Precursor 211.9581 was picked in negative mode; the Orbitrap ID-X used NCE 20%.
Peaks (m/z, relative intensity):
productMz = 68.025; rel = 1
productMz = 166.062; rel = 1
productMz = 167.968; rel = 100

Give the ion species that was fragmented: [M-H]-
State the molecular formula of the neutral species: C8H4ClNO2S
Give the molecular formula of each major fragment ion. 167.968 C7H3ClNS-
Structural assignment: O=C(O)c1nsc2c(Cl)cccc12
